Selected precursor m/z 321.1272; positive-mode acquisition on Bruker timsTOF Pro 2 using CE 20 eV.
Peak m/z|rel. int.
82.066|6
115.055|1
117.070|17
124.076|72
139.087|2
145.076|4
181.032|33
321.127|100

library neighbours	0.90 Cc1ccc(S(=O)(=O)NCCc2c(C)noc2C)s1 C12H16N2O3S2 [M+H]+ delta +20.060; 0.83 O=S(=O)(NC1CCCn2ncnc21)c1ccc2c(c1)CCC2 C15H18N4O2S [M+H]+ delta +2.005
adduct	[M+H]+
neutral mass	320.1195
candidate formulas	C16H20N2O3S (+1.4 ppm), C21H17FO2 (-4.2 ppm), C14H17FN6S (-6.3 ppm), C18H18F2O3 (-7.7 ppm); 55 CHNOPSFCl formulas within 10 ppm
formula	C16H20N2O3S
precursor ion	C16H21N2O3S+
smiles	Cc1noc(C)c1CCNS(=O)(=O)c1ccc2c(c1)CCC2
